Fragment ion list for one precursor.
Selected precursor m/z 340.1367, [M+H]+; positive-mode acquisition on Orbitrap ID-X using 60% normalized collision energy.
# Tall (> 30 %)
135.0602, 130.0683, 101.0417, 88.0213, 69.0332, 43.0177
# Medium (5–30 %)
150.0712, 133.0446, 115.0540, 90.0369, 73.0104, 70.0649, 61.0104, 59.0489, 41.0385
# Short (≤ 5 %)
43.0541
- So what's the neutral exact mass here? 339.1304
- Elemental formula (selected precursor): C17H23FNO3S+
- For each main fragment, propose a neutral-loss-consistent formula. 135.0602 C9H8F+; 101.0417 C5H9S+; 88.0213 C3H6NS+
- Assignment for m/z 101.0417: C5H9S+
- Seeing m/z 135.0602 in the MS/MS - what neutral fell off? C8H15NO3S
- Neutral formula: C17H22FNO3S
- What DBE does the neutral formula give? 7
- What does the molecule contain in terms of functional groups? ester, amide, thioether, benzene ring, aryl fluoride
- Suggested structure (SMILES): CC(=O)OC(C)(C)C(=O)N1CCSC(c2ccccc2F)CC1
